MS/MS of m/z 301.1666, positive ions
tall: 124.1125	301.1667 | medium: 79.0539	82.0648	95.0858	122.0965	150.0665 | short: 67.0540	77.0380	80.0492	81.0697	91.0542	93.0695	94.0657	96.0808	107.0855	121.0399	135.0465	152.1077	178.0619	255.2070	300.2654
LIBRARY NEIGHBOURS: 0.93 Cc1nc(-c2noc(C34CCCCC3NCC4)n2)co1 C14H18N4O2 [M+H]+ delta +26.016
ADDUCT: [M+H]+
NEUTRAL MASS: 300.1586
FORMULA: C16H20N4O2
PRECURSOR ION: C16H21N4O2+
FRAGMENTS: 150.0665 C7H8N3O+; 124.1125 C8H14N+; 122.0965 C8H12N+; 95.0858 C7H11+; 82.0648 C5H8N+; 81.0697 C6H9+; 79.0539 C6H7+; 67.0540 C5H7+
RDBE: 9
SMILES: N1CCC2(c3nc(-c4ccncc4OC)no3)CCCCC12
INSTRUMENT: Bruker timsTOF Pro 2
COLLISION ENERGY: 20/40/60 eV combined
CCS: 174.7
